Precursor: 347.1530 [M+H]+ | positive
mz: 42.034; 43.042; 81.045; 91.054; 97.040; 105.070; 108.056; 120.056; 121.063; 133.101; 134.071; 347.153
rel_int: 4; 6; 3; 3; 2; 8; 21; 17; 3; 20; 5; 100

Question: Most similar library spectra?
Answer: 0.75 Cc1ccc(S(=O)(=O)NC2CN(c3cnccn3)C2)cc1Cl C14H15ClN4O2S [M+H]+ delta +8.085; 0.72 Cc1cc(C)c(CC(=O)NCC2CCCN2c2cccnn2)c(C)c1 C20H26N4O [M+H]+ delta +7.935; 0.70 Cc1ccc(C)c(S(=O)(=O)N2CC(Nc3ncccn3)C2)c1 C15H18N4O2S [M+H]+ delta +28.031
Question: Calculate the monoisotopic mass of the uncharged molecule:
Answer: 346.1463
Question: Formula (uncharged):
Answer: C17H22N4O2S
Question: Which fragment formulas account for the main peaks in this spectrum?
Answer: 134.071 C7H8N3+, 133.101 C10H13+, 120.056 C6H6N3+, 108.056 C5H6N3+, 43.042 C2H5N+
Question: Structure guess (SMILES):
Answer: Cc1cc(C)c(C)c(S(=O)(=O)NC2CN(c3cnccn3)C2)c1C
Question: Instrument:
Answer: Orbitrap ID-X
Question: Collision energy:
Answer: NCE 15/20/45/60 merged
